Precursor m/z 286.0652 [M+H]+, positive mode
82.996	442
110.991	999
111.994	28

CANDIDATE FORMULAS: C14H11N3O2S (+2.5 ppm), C9H12ClN7S (+5.5 ppm), C9H17FNO4PS (-7.3 ppm); 39 CHNOPSFCl formulas within 10 ppm
FORMULA: C14H11N3O2S
PRECURSOR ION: C14H12N3O2S+
FRAGMENTS: 82.996 C4H3S+
RDBE: 11
NAME: N-{4-[5-(thiophen-3-yl)-1,2,4-oxadiazol-3-yl]phenyl}acetamide
SMILES: CC(=O)Nc1ccc(-c2noc(-c3ccsc3)n2)cc1
INSTRUMENT: Bruker timsTOF Pro 2
COLLISION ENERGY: 60 eV
CCS: 236.2
